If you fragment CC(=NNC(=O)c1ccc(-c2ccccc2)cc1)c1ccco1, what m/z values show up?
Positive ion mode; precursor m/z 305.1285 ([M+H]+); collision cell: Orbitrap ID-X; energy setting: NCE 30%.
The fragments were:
42.0339[3%]
108.0444[100%]
151.0502[5%]
181.0649[49%]
196.0759[4%]
237.1025[3%]
305.1289[15%]
